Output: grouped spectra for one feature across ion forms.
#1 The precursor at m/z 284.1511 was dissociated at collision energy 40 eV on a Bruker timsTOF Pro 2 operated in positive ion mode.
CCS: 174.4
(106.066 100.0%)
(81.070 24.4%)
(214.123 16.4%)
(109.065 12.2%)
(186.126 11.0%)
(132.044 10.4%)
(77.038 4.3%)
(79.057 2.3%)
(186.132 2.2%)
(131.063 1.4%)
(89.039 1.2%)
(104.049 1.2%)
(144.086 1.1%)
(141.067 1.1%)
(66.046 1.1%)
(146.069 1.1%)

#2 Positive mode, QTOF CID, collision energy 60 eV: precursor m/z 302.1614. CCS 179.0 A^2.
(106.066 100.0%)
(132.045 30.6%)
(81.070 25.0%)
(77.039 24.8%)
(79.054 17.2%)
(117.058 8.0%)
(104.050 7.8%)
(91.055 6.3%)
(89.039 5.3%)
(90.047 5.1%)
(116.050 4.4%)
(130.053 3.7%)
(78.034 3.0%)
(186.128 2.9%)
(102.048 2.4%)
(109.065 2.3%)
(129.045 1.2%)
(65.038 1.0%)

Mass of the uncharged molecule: 301.1544 from 284.1511 as [M+H-H2O]+; 301.1541 from 302.1614 as [M+H]+.
FORMULA	C15H19N5O2
FRAGMENTS	from the [M+H-H2O]+ precursor, 214.123 C14H16NO+, 186.126 C13H16N+, 109.065 C7H9O+, 106.066 C7H8N+, 81.070 C6H9+
NAME	1-hydroxy-N-{4-[(1H-1,2,3,4-tetrazol-5-yl)methyl]phenyl}cyclohexane-1-carboxamide
SMILES	O=C(Nc1ccc(Cc2nnn[nH]2)cc1)C1(O)CCCCC1
